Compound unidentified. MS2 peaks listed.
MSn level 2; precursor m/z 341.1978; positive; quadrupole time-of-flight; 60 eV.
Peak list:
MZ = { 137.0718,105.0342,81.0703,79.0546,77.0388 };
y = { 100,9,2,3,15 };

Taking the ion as [M+H]+, the neutral mass is 341.1978 - 1.0073 = 340.1905 Da.
Formula: C19H24N4O2, +1.8 ppm, RDBE 10 (one of 37 candidates at 10 ppm).
Product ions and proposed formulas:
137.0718 C7H9N2O+, loss of C12H16N2O
105.0342 C7H5O+, loss of C12H20N4O; benzoyl
79.0546 C6H7+, loss of C13H18N4O2
77.0388 C6H5+, loss of C13H20N4O2; phenyl
The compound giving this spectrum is N-(1-benzoylpiperidin-4-yl)-1,3,5-trimethyl-1H-pyrazole-4-carboxamide, C19H24N4O2, SMILES N1(C(=O)c2ccccc2)CCC(NC(=O)c2c(C)nn(C)c2C)CC1.
